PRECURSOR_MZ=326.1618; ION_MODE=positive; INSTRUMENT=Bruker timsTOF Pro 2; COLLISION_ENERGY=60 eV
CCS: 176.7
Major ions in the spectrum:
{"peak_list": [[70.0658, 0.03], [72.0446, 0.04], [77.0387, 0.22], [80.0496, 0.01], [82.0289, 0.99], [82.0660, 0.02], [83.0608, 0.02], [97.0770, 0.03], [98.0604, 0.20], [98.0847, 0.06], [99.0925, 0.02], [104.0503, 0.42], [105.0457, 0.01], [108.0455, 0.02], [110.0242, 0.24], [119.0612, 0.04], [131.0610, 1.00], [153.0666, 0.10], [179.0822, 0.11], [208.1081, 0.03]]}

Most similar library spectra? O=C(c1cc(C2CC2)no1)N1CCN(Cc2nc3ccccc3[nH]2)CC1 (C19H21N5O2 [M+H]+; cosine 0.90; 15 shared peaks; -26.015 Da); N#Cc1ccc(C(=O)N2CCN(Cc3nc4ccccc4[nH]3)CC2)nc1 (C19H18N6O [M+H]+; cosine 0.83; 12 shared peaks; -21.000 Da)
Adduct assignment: [M+H]+
Which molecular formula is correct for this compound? C17H19N5O2
Fragment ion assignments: 131.0610 C8H7N2+, 110.0242 C5H4NO2+, 98.0604 C5H8NO+, 82.0289 C4H4NO+, 77.0387 C6H5+
Hallmark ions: 77.0387 = phenyl
Propose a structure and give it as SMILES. Cc1cc(C(=O)N2CCN(Cc3nc4ccccc4[nH]3)CC2)on1
